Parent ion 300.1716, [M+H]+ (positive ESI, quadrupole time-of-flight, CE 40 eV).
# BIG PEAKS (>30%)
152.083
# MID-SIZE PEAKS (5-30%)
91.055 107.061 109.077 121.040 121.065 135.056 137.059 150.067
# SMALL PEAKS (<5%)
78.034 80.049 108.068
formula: C17H21N3O2
smiles: CCC(NC(=O)c1ccnc(NC)c1)c1ccccc1OC
